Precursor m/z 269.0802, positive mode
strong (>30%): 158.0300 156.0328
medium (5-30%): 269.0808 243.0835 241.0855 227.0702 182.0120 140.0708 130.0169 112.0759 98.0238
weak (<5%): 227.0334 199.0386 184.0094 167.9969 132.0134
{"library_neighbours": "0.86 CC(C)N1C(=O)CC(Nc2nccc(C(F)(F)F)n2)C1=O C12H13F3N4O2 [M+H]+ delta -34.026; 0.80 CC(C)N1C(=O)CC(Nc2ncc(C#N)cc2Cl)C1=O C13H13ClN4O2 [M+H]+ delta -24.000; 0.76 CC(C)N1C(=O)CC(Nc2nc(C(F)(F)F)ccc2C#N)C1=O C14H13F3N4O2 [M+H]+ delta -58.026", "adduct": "[M+H]+", "formula": "C11H13ClN4O2", "fragments": "241.0855 C10H14ClN4O+, 227.0702 C9H12ClN4O+, 182.0120 C7H5ClN3O+, 156.0328 C6H7ClN3+, 140.0708 C7H10NO2+, 130.0169 C4H5ClN3+, 112.0759 C6H10NO+, 98.0238 C4H4NO2+", "smiles": "CC(C)N1C(=O)CC(Nc2ncc(Cl)cn2)C1=O", "instrument": "Bruker timsTOF Pro 2", "collision_energy": "20 eV", "ccs": "158.1"}
